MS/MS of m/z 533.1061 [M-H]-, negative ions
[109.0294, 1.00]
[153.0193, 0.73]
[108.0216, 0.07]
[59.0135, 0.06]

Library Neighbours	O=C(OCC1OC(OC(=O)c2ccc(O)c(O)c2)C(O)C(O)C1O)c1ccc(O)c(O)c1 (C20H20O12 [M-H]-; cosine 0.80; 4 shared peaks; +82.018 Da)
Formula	C22H27ClO13
Fragments	153.0193 C7H5O4-, 109.0294 C6H5O2-, 108.0216 C6H4O2-
Smiles	O=C(OC1C2CC3OCC(O)(C1Cl)C2C(OC1OC(CO)C(O)C(O)C1O)O3)c1ccc(O)c(O)c1
Instrument	Orbitrap ID-X
Collision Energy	NCE 60%
